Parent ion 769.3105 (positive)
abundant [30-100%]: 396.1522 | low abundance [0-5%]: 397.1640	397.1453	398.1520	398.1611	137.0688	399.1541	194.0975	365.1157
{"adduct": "[2M+Na]+", "neutral_mass": "373.1613", "formula": "C17H22F3N3O3", "smiles": "C(=O)(NCc1ccc(OC(C)C)cc1C(F)(F)F)N1CCNC(=O)C1C", "instrument": "Bruker timsTOF Pro 2", "collision_energy": "60 eV", "ccs": "260.1"}
